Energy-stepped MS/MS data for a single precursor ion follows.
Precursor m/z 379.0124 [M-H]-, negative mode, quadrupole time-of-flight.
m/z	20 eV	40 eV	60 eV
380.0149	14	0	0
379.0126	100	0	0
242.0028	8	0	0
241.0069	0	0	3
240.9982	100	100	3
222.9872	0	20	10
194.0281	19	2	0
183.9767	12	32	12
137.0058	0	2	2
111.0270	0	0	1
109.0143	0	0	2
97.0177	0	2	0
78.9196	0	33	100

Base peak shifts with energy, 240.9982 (C9H10BrN2O-) first, then 78.9196 (Br-) at the top of the ramp.
1. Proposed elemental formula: C16H17BrN2O2S
2. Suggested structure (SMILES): Cc1cc(Br)ccc1NC(=O)CNC(=O)CCc1ccsc1
